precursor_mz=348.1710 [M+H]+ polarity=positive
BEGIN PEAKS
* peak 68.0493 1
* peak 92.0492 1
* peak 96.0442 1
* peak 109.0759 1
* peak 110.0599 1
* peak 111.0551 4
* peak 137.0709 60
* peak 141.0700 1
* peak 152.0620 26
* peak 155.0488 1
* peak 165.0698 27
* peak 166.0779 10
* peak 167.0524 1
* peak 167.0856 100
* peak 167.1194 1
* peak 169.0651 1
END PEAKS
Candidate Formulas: C12H23FN7O2P (+0.7 ppm), C21H21N3O2 (+1.0 ppm), C16H22ClN7 (+3.5 ppm); 26 CHNOPSFCl formulas within 5 ppm
Formula: C21H21N3O2
Fragments: 167.0856 C13H11+; 166.0779 C13H10+; 165.0698 C13H9+; 137.0709 C7H9N2O+; 111.0551 C5H7N2O+
Smiles: Cc1ccc(=O)n(C(C)C(=O)NC(c2ccccc2)c2ccccc2)n1
Instrument: Orbitrap ID-X
Collision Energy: NCE 60%
